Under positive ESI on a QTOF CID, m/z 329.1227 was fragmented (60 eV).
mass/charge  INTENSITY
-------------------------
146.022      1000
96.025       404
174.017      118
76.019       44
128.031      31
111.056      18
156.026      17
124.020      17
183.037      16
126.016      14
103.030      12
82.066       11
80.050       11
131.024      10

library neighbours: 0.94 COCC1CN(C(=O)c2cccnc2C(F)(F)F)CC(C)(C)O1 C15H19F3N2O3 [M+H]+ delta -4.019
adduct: [M+H]+
neutral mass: 328.1147
candidate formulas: C10H17N8O3P (-2.1 ppm), C14H15F3N4O2 (+2.2 ppm), C11H19F3N4O2S (-8.1 ppm); 59 CHNOPSFCl formulas within 10 ppm
formula: C14H15F3N4O2
precursor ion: C14H16F3N4O2+
smiles: CN1C(=O)NC2CN(C(=O)c3cccnc3C(F)(F)F)CCC21
